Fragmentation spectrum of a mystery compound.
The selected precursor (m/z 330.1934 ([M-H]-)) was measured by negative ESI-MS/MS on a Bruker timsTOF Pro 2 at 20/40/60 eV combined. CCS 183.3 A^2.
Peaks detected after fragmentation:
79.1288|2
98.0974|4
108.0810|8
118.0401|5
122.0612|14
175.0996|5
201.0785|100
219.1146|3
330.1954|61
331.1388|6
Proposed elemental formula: C17H25N5O2. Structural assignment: N(CCCc1nnc2ccccn12)C(=O)N1CCOC(C)(CC)C1. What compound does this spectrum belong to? 2-ethyl-2-methyl-N-(3-{[1,2,4]triazolo[4,3-a]pyridin-3-yl}propyl)morpholine-4-carboxamide.
